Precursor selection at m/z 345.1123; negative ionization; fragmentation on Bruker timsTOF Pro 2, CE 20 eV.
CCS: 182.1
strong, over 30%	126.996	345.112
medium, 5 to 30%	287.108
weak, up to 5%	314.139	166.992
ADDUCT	[M-H]-
FORMULA	C17H19ClN4O2
PRECURSOR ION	C17H18ClN4O2-
SMILES	O=C(COc1ccccc1Cl)NC1CCCN(c2cccnn2)C1
